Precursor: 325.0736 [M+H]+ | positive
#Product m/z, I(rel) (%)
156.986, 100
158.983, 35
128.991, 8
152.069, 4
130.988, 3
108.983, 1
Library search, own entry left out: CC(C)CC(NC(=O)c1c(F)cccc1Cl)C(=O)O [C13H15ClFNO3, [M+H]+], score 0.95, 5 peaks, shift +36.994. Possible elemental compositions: C13H13ClF4N2O (+3.3 ppm), C12H13F4N2O2P (+3.8 ppm), C8H20Cl2FN4O2P (-6.7 ppm), C11H15F3N4S2 (-8.3 ppm); 92 CHNOPSFCl formulas within 10 ppm. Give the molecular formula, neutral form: C13H13ClF4N2O. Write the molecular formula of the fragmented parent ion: C13H14ClF4N2O+. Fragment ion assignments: 156.986 C7H3ClFO+, 152.069 C6H9F3N+. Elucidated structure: NC1CCC(C(F)(F)F)N(C(=O)c2ccc(Cl)cc2F)C1. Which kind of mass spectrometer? Bruker timsTOF Pro 2. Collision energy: 40 eV. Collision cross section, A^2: 168.1.
